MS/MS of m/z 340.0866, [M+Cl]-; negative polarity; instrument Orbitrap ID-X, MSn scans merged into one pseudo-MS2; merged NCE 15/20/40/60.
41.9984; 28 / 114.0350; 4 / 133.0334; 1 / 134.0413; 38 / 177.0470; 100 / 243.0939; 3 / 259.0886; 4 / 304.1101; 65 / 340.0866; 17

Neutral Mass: 305.1176
Candidate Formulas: C13H18F3N3S (-0.5 ppm), C15H16FN3O3 (-1.2 ppm), C17H20ClNO2 (-3.5 ppm), C10H19N5O4S (+4.7 ppm); 21 CHNOPSFCl formulas within 5 ppm
Formula: C15H16FN3O3
Groups: amide; alcohol; benzene ring; indole; piperidine; aryl fluoride
Smiles: NC(=O)C1(O)CCN(C(=O)c2cc3c(F)cccc3[nH]2)CC1
